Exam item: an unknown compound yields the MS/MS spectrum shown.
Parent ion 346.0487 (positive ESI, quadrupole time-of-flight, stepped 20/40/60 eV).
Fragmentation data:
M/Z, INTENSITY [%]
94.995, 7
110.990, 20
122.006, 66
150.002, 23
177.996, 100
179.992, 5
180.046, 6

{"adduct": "[M+H]+", "neutral_mass": "345.0419", "precursor_ion": "C15H12N3O5S+", "fragments": "177.996 C8H4NO2S+, 150.002 C7H4NOS+, 122.006 C6H4NS+", "formula": "C15H11N3O5S", "rdbe": "12", "groups": "amide; methoxy; nitro; benzene ring; thiophene", "smiles": "COc1ccc([N+](=O)[O-])cc1NC(=O)c1ncoc1-c1cccs1", "name": "N-(2-methoxy-5-nitrophenyl)-5-(thiophen-2-yl)-1,3-oxazole-4-carboxamide"}
